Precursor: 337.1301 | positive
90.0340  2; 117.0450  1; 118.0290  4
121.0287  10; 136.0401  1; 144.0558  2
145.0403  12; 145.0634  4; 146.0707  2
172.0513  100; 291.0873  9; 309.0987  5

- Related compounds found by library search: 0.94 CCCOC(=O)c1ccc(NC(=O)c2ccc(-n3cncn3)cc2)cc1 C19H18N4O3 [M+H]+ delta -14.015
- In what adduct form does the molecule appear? [M+H]+
- Formulas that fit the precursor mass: C18H16N4O3 (+1.7 ppm), C10H20F4N4O2S (-4.4 ppm), C13H16F4N4O2 (+5.6 ppm), C18H16F4N2 (-6.4 ppm), C18H21FO3S (+9.8 ppm); 68 CHNOPSFCl formulas within 10 ppm
- State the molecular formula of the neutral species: C18H16N4O3
- Parent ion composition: C18H17N4O3+
- Interpreted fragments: 309.0987 C16H13N4O3+, 291.0873 C16H11N4O2+, 172.0513 C9H6N3O+, 121.0287 C7H5O2+, 118.0290 C7H4NO+
- What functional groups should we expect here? ester, amide, benzene ring
- Top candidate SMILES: CCOC(=O)c1ccc(NC(=O)c2ccc(-n3cncn3)cc2)cc1
- MS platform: Bruker timsTOF Pro 2
- Energy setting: 40 eV
- Collision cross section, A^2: 199.8
